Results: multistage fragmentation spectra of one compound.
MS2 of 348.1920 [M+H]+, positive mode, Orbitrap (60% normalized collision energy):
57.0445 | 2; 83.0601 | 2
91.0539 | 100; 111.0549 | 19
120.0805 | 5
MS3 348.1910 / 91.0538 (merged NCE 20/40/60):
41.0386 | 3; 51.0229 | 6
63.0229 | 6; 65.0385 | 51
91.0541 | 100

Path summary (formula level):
C18H26N3O4+, minus C11H19N3O4 gives C7H7+
Q: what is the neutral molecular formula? C18H25N3O4. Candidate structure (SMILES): C(C)OC(=O)C1CN(Cc2ccccc2)CCC1=NNC(=O)OCC.
